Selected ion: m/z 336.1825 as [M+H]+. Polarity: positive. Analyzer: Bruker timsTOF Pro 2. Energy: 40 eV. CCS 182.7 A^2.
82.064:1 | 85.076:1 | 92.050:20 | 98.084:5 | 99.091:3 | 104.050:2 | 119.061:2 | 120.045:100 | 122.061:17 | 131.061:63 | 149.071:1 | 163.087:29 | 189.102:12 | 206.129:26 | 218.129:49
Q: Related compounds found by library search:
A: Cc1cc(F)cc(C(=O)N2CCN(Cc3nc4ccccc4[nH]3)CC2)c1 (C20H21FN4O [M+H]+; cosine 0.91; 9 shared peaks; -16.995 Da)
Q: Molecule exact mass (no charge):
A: 335.1746
Q: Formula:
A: C19H21N5O
Q: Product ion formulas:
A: 218.129 C12H16N3O+; 206.129 C11H16N3O+; 189.102 C11H13N2O+; 163.087 C9H11N2O+; 131.061 C8H7N2+; 122.061 C7H8NO+; 120.045 C7H6NO+; 92.050 C6H6N+
Q: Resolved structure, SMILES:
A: Cc1cncc(C(=O)N2CCN(Cc3nc4ccccc4[nH]3)CC2)c1
